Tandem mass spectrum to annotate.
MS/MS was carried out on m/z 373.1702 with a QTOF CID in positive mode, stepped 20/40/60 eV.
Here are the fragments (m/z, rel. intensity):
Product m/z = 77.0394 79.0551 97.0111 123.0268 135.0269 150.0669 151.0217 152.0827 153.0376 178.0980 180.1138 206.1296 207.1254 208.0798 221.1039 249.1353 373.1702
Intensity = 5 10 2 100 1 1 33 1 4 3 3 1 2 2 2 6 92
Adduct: [M+H]+
Neutral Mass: 372.1620
Fragments: 249.1353 C12H17N4O2+; 178.0980 C9H12N3O+; 153.0376 C8H9OS+; 151.0217 C8H7OS+; 123.0268 C7H7S+
Formula: C19H24N4O2S
Rdbe: 10
Name: 1-(3-cyclopropylthiophene-2-carbonyl)-4-(4-ethoxypyrimidin-2-yl)-1,4-diazepane
Smiles: CCOc1ccnc(N2CCCN(C(=O)c3sccc3C3CC3)CC2)n1
